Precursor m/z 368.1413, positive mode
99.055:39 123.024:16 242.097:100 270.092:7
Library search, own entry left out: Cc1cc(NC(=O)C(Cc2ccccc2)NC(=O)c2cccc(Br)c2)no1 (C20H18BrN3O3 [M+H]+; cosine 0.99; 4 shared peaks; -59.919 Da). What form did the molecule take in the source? [M+H]+. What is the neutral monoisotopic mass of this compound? 367.1332. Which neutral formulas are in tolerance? C12H20ClF2N7O2 (+1.4 ppm), C20H18FN3O3 (+2.2 ppm), C14H20F3N3O5 (-4.0 ppm), C10H24F3N5O2S2 (+4.6 ppm); 44 CHNOPSFCl formulas within 5 ppm. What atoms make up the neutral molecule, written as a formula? C20H18FN3O3. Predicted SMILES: Fc1cccc(C(=O)NC(Cc2ccccc2)C(=O)Nc2cc(C)on2)c1. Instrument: Orbitrap ID-X. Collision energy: 20% (normalized).
